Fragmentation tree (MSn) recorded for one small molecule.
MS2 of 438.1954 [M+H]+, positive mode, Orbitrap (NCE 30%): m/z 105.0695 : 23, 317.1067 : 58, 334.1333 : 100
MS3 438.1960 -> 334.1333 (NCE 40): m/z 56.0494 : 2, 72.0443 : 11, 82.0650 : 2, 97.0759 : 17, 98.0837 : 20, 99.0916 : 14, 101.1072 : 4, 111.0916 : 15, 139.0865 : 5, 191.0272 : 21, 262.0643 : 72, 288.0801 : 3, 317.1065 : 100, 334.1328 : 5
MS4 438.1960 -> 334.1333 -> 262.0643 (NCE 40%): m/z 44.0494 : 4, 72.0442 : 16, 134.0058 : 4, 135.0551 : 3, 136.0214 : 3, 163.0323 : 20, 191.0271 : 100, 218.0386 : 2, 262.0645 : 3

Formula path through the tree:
C23H28N5O2S+ -(C8H8)-> C15H20N5O2S+ -(C3H8N2)-> C12H12N3O2S+
Question: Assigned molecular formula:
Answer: C23H27N5O2S
Question: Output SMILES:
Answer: N1(C)CCN(C(=O)c2cc(-c3cccs3)n(CC(=O)NC(C)c3ccccc3)n2)CC1
